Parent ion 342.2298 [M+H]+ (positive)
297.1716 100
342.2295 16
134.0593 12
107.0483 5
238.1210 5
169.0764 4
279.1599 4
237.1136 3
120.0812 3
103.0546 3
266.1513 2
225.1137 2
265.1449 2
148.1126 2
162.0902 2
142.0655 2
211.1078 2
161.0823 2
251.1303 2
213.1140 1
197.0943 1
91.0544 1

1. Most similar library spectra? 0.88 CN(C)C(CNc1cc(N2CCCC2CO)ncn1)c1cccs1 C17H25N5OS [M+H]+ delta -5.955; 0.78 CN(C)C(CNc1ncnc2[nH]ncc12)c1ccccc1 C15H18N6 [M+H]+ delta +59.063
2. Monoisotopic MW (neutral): 341.2216
3. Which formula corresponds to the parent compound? C19H27N5O
4. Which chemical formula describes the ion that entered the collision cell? C19H28N5O+
5. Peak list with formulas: 297.1716 C17H21N4O+; 279.1599 C17H19N4+; 237.1136 C14H13N4+
6. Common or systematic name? [1-(6-{[2-(dimethylamino)-2-phenylethyl]amino}pyrimidin-4-yl)pyrrolidin-2-yl]methanol
7. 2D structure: CN(C)C(CNc1cc(N2CCCC2CO)ncn1)c1ccccc1
8. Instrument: Bruker timsTOF Pro 2
9. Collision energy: 20/40/60 eV combined
10. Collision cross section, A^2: 188.6
